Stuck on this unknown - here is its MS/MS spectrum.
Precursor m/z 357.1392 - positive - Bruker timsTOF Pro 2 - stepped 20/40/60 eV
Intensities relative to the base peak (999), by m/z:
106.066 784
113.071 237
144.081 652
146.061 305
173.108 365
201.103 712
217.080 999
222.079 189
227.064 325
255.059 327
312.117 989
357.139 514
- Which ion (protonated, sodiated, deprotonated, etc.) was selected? [M+H]+
- What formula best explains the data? C18H20N4O2S
- Putative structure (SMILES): N(CC(=O)Nc1cccc(CSc2ccccn2)c1)C1(C(N)=O)CC1
